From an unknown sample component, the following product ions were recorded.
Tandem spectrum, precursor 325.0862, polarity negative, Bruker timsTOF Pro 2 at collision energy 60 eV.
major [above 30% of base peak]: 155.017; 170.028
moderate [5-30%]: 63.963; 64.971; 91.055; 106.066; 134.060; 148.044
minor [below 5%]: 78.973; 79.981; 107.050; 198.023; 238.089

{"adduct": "[M-H]-", "formula": "C14H18N2O5S", "smiles": "Cc1ccc(S(=O)(=O)N2CCCC(C(=O)O)C2)cc1C(N)=O"}
